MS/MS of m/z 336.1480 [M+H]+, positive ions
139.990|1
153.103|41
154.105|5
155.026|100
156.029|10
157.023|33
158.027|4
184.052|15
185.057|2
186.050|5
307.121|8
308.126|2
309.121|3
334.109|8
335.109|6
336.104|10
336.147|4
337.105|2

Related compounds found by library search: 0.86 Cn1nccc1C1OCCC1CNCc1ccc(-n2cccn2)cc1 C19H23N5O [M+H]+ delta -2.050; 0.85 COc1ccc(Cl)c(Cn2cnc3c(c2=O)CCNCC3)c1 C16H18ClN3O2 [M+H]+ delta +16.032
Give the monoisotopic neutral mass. 335.1401
Possible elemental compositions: C10H21F4N5OS (+1.3 ppm), C17H22ClN3O2 (+2.0 ppm), C12H23Cl2N7 (+4.5 ppm), C12H20ClF2N7 (-8.8 ppm); 47 CHNOPSFCl formulas within 10 ppm
Chemical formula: C17H22ClN3O2
Write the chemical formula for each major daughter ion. 184.052 C9H11ClNO+, 155.026 C8H8ClO+, 153.103 C8H13N2O+
Top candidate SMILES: COc1ccc(CNCC2CCOC2c2cnn(C)c2)c(Cl)c1
Instrument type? Bruker timsTOF Pro 2
Which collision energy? 20 eV
Collision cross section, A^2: 178.1
